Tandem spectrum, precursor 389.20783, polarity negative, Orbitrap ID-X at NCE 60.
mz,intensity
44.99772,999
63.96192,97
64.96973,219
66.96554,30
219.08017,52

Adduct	[M+HCOO]-
Formula	C20H28N2O3
